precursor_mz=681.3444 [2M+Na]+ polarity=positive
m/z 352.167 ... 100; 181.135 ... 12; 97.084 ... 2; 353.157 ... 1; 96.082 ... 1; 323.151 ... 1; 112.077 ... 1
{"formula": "C15H27N3O3S", "groups": "amide; tertiary amine; sulfonamide; piperidine", "smiles": "O=C(CN1CCCC(S(=O)(=O)NC2CCCC2)C1)NC1CC1", "instrument": "Bruker timsTOF Pro 2", "collision_energy": "stepped 20/40/60 eV", "ccs": "251.7"}
